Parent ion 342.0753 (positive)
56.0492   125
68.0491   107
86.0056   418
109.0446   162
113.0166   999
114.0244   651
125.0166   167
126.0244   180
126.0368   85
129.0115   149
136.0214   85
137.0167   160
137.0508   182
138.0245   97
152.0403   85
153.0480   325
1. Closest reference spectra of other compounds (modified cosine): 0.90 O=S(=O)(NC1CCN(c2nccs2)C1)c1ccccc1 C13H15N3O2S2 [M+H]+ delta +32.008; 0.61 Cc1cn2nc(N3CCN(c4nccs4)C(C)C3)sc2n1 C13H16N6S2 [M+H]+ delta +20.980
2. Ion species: [M+H]+
3. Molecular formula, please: C14H16FN3O2S2
4. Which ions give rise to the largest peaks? 153.0480 C7H9N2S+, 126.0244 C5H6N2S+, 114.0244 C4H6N2S+, 113.0166 C4H5N2S+, 86.0056 C3H4NS+
5. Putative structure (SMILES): Cc1cc(S(=O)(=O)NC2CCN(c3nccs3)C2)ccc1F
6. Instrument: Orbitrap ID-X
7. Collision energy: NCE 60
